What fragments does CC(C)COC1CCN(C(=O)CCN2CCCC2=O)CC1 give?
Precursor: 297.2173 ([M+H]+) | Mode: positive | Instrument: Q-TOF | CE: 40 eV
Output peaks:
m/z;relative abundance
70.066;0.06
84.082;0.05
98.061;1.00
138.092;0.04
140.071;0.17
Ion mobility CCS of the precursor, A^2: 177.5
